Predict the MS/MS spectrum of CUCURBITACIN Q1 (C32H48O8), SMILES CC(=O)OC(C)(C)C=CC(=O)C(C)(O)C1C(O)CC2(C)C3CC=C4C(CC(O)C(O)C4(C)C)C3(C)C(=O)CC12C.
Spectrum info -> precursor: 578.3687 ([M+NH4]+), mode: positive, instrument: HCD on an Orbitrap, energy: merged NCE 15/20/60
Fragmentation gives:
(67.054,18) (93.070,12) (95.049,17) (95.085,9) (97.064,10) (107.085,12) (111.080,25) (119.085,14) (121.101,9) (123.080,12) (135.080,9) (137.095,10) (139.075,16) (151.111,10) (159.117,12) (161.096,10) (171.117,12) (465.299,18) (483.310,100) (501.320,89)
